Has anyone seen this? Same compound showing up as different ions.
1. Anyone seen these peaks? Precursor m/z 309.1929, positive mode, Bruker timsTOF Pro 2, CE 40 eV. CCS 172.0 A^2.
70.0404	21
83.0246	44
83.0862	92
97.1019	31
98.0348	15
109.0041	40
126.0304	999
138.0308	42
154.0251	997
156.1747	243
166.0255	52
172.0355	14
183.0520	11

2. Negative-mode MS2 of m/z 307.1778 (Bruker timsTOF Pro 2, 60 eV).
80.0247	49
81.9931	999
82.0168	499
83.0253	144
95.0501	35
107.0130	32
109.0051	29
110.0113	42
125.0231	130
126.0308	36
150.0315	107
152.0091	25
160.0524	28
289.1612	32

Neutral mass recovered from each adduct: 308.1856 from 309.1929 as [M+H]+, 308.1851 from 307.1778 as [M-H]-.
FORMULA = C15H24N4O3
FRAGMENTS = from the [M+H]+ precursor, 166.0255 C6H4N3O3+; 156.1747 C10H22N+; 154.0251 C5H4N3O3+; 126.0304 C4H4N3O2+; 83.0862 C6H11+
SMILES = CC(C)CC1CCCCCN1C(=O)c1[nH]c(=O)[nH]c(=O)c1N
